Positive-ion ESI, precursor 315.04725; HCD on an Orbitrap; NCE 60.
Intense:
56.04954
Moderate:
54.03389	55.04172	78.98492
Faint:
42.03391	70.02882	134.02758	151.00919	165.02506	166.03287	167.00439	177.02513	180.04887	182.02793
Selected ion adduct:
[M+H]+
Which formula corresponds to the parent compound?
C12H14N2O4S2
SMILES:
COc1cccc2sc(OC3CN(S(C)(=O)=O)C3)nc12
